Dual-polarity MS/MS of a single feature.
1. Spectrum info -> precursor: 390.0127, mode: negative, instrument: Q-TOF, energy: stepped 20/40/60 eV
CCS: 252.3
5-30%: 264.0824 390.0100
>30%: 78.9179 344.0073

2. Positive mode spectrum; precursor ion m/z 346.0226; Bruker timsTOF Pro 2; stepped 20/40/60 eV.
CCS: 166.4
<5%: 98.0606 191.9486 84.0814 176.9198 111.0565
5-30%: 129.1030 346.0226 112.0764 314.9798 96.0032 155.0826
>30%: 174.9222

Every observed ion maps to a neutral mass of 345.0145 from 390.0127 as [M+HCOO]-, 345.0153 from 346.0226 as [M+H]+.
1. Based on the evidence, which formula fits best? C12H16BrN3O2S
2. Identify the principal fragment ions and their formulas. from the [M+H]+ precursor, 314.9798 C11H12BrN2O2S+; 174.9222 C5H4BrS+; 129.1030 C6H13N2O+; 112.0764 C6H10NO+; 96.0032 C5H4S+
3. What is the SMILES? CN1CC(NC(=O)NCc2ccsc2Br)CCC1=O
